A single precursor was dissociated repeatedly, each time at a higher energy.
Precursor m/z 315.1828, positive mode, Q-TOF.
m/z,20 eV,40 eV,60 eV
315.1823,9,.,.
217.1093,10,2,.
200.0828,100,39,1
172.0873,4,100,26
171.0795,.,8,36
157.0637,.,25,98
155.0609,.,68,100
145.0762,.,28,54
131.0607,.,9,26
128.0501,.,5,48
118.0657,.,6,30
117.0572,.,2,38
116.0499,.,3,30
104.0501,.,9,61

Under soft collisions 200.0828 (C11H10N3O+) leads; under hard collisions 155.0609 (C10H7N2+) leads.
Question: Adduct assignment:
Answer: [M+H]+
Question: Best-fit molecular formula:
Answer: C17H22N4O2
Question: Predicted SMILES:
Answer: C1CC(NC(=O)c2cccc(Nc3cnn(C)c3)c2)CC(C)O1
